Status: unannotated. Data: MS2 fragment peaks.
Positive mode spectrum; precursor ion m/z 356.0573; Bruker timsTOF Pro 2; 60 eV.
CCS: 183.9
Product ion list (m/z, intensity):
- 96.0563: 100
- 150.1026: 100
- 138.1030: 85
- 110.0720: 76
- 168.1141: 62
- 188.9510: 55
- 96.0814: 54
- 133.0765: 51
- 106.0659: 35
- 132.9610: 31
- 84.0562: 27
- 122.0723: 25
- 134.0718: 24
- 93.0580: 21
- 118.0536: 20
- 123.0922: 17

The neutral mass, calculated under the [M+H]+ assumption, is 356.0573 - 1.0073 = 355.0500 Da.
129 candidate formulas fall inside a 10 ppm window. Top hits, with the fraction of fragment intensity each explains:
C12H16Cl2FN3O4 -0.5 ppm, 100%
C8H15Cl2N9OS +0.8 ppm, 100%
C15H15Cl2N3O3 +2.8 ppm, 100%
Rather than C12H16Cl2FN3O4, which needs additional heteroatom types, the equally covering C15H15Cl2N3O3 is selected (+2.8 ppm, RDBE 9).
Key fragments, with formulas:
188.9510 C7H3Cl2O2+, loss of C8H13N3O
168.1141 C8H14N3O+, loss of C7H2Cl2O2
150.1026 C8H12N3+, loss of C7H4Cl2O3
138.1030 C7H12N3+, loss of C8H4Cl2O3
133.0765 C8H9N2+, loss of C7H7Cl2NO3
132.9610 C5H3Cl2+, loss of C10H13N3O3
110.0720 C5H8N3+, loss of C10H8Cl2O3
106.0659 C7H8N+, loss of C8H8Cl2N2O3
96.0563 C4H6N3+, loss of C11H10Cl2O3
Substructure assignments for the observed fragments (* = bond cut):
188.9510 *C(=O)c1c(O)cc(Cl)cc1Cl
168.1141 *Nc1cc(C2CCOCC2)[nH]n1
Best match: O=C(Nc1cc(C2CCOCC2)[nH]n1)c1c(O)cc(Cl)cc1Cl [C15H15Cl2N3O3]
